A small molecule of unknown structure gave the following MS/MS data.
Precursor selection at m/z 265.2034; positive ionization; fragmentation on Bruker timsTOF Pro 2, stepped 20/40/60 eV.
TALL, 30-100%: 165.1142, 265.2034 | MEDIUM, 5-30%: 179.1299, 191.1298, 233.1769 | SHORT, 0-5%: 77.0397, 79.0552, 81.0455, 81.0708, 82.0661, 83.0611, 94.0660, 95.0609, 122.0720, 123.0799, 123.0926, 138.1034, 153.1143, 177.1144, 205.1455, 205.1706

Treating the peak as [M+H]+ leaves a neutral of 265.2034 - 1.0073 = 264.1961 Da.
Of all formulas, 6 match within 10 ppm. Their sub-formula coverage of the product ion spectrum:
C11H25FN4O2 -0.1 ppm, 29%
C12H29N2O2P -2.0 ppm, 85%
C13H29ClN2O -2.7 ppm, 77%
C14H24N4O +4.2 ppm, 100%
C13H28O5 +9.3 ppm, 75%
Formula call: C14H24N4O | +4.2 ppm | RDBE 5
Can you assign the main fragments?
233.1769 C13H21N4+, loss of methanol (CH4O)
191.1298 C10H15N4+, loss of C4H10O
179.1299 C9H15N4+, loss of C5H10O
165.1142 C8H13N4+, loss of C6H12O
153.1143 C7H13N4+, loss of C7H12O
138.1034 C7H12N3+, loss of C7H13NO
Output: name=5,6-diethyl-3-(4-methoxy-2-methylpiperidin-1-yl)-1,2,4-triazine; formula=C14H24N4O; smiles=CCc1nnc(N2CCC(OC)CC2C)nc1CC
